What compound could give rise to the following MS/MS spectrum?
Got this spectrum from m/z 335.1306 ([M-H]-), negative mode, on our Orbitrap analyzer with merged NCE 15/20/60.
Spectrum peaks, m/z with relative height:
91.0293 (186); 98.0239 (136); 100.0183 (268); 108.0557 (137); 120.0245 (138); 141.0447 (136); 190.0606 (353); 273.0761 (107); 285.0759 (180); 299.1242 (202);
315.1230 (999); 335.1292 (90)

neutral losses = FH (hydrogen fluoride) to 315.1230
formula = C19H17FN4O
smiles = c1cc(C(=O)NN=Cc2ccc(N3CCCC3)cc2)c(F)cc1C#N
